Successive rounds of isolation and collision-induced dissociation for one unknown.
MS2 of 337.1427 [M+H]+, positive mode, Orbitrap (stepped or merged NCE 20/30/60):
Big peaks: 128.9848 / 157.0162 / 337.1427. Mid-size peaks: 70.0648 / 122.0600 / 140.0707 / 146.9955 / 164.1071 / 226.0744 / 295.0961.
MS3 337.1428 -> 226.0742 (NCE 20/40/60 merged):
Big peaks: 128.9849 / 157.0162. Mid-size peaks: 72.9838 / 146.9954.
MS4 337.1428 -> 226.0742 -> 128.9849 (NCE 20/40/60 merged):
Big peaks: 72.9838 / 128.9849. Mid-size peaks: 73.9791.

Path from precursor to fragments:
C16H22ClN4O2+ -(C6H9NO)-> C10H13ClN3O+ -(C6H11N)-> C4H2ClN2O+
1. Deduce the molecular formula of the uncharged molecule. C16H21ClN4O2
2. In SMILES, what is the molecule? CCn1ncc(Cl)c1C(=O)N1CCCC1c1cc(C(C)C)no1
3. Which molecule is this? 5-[1-(4-CHLORO-1-ETHYL-1H-PYRAZOLE-5-CARBONYL)PYRROLIDIN-2-YL]-3-(PROPAN-2-YL)-1,2-OXAZOLE
